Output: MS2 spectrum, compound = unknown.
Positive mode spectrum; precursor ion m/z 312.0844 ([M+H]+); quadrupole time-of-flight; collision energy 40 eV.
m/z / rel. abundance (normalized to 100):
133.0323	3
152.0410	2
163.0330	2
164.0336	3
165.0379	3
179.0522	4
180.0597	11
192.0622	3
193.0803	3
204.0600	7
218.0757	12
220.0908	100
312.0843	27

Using [M+H]+, the arithmetic 312.0844 - 1.0073 gives 311.0771 Da for M.
Formula: C13H17N3O2S2, +2.9 ppm, RDBE 7 (one of 59 candidates at 10 ppm).
Fragment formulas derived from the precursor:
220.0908 C11H14N3S+, loss of C2H4O2S
218.0757 C11H12N3S+, loss of C2H6O2S
204.0600 C10H10N3S+, loss of C3H8O2S
180.0597 C8H10N3S+, loss of C5H8O2S
133.0323 C5H9O2S+, loss of C8H9N3S
Fragment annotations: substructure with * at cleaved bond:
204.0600 *C(*)CNc1ncnc2sc(CC)cc12
180.0597 *Nc1ncnc2sc(CC)cc12
133.0323 *CC1CCS(=O)(=O)C1
In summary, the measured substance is C1C(CNc2ncnc3sc(CC)cc23)CCS1(=O)=O, of composition C13H17N3O2S2.
